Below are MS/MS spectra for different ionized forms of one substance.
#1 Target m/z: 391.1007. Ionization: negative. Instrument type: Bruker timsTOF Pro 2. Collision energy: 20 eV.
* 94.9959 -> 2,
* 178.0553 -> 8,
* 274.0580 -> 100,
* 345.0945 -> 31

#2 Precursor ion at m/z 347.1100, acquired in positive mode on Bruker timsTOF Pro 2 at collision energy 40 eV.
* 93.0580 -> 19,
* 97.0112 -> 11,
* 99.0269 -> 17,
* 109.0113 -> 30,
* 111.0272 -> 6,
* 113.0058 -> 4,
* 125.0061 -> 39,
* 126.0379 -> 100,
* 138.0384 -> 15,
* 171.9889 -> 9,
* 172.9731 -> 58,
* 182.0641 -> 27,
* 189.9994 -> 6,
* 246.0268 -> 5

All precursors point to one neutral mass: 346.1025 from 391.1007 as [M+HCOO]-, 346.1027 from 347.1100 as [M+H]+.
{"formula": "C14H22N2O4S2", "fragments": "from the [M+HCOO]- precursor, 345.0945 C14H21N2O4S2-, 274.0580 C11H16NO3S2-, 178.0553 C6H12NO3S-", "name": "N-[2-(5-{[3-(propan-2-yloxy)azetidin-1-yl]sulfonyl}thiophen-2-yl)ethyl]acetamide", "smiles": "C1C(OC(C)C)CN1S(=O)(=O)c1ccc(CCNC(C)=O)s1"}
